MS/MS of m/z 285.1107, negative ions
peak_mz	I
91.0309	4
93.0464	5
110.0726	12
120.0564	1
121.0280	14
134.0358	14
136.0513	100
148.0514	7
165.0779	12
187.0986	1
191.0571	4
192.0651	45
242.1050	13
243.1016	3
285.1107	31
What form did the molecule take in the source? [M-H]-. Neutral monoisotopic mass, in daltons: 286.1178. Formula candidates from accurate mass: C13H14N6O2 (+0.5 ppm), C7H20Cl2N8 (-2.9 ppm), C11H24FO3PS (+4.2 ppm), C8H20FN4O4P (-9.2 ppm); 35 CHNOPSFCl formulas within 10 ppm. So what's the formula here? C13H14N6O2. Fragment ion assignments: 192.0651 C8H8N4O2-; 165.0779 C7H9N4O-; 136.0513 C6H6N3O-; 134.0358 C6H4N3O-; 110.0726 C5H8N3-. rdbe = 10. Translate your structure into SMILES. CCc1cc(NC(=O)Cn2nc3ccccn3c2=O)[nH]n1. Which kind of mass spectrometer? Bruker timsTOF Pro 2. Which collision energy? 20/40/60 eV combined. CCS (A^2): 171.5.
